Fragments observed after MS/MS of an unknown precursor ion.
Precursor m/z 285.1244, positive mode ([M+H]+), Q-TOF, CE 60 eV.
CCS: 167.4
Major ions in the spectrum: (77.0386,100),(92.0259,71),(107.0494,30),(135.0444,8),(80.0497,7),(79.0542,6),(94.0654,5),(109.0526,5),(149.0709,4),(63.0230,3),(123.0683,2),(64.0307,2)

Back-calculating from [M+H]+, 285.1244 - 1.0073 yields a neutral mass of 284.1171 Da.
Exam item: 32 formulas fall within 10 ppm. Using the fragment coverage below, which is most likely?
C13H17FN2O4 -0.4 ppm, 100%
C16H16N2O3 +3.6 ppm, 100%
C11H17ClN6O +6.6 ppm, 100%
C10H17N6O2P +7.3 ppm, 100%
C13H20N2O3S -8.2 ppm, 100%
Tie-break: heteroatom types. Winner C16H16N2O3 (+3.6 ppm, RDBE 10); runner-up C13H17FN2O4 needs more element kinds.
Working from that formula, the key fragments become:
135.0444 C8H7O2+, loss of C8H10N2O; methylenedioxybenzyl or methoxybenzoyl
107.0494 C7H7O+, loss of C9H10N2O2
94.0654 C6H8N+, loss of C10H9NO3
92.0259 C6H4O+, loss of C10H13N2O2
80.0497 C5H6N+, loss of C11H11NO3
79.0542 C6H7+, loss of C10H10N2O3
77.0386 C6H5+, loss of C10H12N2O3; phenyl
Interpreted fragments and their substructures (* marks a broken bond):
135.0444 *C(=O)c1cccc(OC)c1
107.0494 *c1cccc(OC)c1
94.0654 *c1cc(C)cnc1*
92.0259 *Oc1cccc(*)c1
So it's COc1cccc(C(=O)N2CCOc3ncc(C)cc32)c1, which fits C16H16N2O3.
